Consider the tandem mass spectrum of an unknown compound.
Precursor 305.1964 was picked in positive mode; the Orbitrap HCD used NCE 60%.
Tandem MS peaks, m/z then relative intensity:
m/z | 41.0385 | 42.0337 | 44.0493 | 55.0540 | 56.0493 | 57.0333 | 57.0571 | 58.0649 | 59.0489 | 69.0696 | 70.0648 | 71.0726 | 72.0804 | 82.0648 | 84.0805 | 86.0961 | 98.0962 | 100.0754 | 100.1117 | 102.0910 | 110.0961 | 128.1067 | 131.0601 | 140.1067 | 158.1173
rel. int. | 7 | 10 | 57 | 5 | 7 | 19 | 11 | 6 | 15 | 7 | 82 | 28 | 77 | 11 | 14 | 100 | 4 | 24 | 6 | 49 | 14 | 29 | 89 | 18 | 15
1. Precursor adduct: [M+H]+
2. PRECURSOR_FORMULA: C16H25N4O2+
3. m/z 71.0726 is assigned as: C4H9N+
4. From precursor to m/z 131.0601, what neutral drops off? C8H18N2O2
5. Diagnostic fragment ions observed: 100.0754 = methylene-morpholinium
6. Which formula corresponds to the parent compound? C16H24N4O2
7. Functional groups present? alcohol, secondary amine, tertiary amine, benzene ring, morpholine, pyrazole
8. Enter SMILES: CC1COCC(CO)(CNCc2cccc3[nH]ncc23)N1C
